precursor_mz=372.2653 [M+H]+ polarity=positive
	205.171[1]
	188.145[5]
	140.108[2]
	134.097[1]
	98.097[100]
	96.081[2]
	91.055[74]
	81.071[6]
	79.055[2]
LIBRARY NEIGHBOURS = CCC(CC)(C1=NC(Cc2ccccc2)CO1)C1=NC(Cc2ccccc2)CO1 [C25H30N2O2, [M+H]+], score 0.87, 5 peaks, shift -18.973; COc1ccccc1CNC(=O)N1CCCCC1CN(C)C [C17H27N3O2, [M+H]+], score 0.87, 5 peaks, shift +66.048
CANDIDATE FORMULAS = C17H36F3N3S (-0.5 ppm), C22H33N3O2 (+2.0 ppm), C19H37ClF3N (+3.7 ppm), C27H33N (-8.8 ppm); 23 CHNOPSFCl formulas within 10 ppm
FORMULA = C22H33N3O2
FRAGMENTS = 188.145 C13H18N+, 98.097 C6H12N+, 91.055 C7H7+, 81.071 C6H9+
GROUPS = amide, tertiary amine, benzene ring, piperidine
SMILES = CC(=O)NC1(C(=O)NCC2CCCN(Cc3ccccc3)C2)CCCCC1
INSTRUMENT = Bruker timsTOF Pro 2
COLLISION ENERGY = 60 eV
CCS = 192.4
